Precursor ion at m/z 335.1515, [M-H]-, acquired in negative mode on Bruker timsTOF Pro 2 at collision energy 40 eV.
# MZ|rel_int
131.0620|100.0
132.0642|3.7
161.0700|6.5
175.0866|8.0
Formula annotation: C19H20N4O2. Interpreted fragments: 175.0866 C10H11N2O-, 161.0700 C9H9N2O-, 131.0620 C8H7N2-. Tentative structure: CC(=O)Nc1ccc(C)cc1NCc1nc(-c2cccc(C)c2)no1.
